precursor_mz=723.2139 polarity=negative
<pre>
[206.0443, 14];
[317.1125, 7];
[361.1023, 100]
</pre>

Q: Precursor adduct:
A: [2M-H]-
Q: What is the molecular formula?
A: C18H19FN2O3S
Q: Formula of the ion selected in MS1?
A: C36H37F2N4O6S2-
Q: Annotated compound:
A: 1-{2-[(4-fluorophenyl)methyl]-4-methyl-1,3-thiazole-5-carbonyl}-3-methylpyrrolidine-3-carboxylic acid
Q: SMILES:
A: Cc1nc(Cc2ccc(F)cc2)sc1C(=O)N1CCC(C)(C(=O)O)C1
Q: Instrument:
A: Bruker timsTOF Pro 2
Q: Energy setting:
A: 40 eV
Q: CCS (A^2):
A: 256.8
